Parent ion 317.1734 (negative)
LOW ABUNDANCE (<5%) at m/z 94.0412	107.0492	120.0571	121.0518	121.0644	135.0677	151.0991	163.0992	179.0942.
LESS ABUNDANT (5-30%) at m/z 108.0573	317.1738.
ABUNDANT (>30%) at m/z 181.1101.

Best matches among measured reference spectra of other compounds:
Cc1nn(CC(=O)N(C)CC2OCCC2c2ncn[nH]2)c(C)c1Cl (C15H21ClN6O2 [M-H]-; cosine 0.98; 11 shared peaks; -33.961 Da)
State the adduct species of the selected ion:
[M-H]-
Neutral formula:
C15H22N6O2
Assigned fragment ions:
181.1101 C8H13N4O-; 163.0992 C8H11N4-; 151.0991 C7H11N4-; 108.0573 C5H6N3-; 94.0412 C4H4N3-
Putative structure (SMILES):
Cc1cc(C)n(CC(=O)N(C)CC2OCCC2c2ncn[nH]2)n1
Instrument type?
Bruker timsTOF Pro 2
Which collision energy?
stepped 20/40/60 eV
Collision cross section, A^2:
178.5
